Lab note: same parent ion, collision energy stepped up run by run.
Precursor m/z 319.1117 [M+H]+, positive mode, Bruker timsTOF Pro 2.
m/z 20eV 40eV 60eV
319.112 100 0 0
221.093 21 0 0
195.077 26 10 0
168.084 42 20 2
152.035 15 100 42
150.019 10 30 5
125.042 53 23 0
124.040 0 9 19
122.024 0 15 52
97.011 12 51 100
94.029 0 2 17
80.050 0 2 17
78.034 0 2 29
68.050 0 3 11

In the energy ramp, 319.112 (C16H19N2O3S+) starts as the base peak and 97.011 (C5H5S+) ends as it.
Formula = C16H18N2O3S
Smiles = C(=O)(O)c1cncc(C(=O)N(CC)C(C)Cc2ccsc2)c1
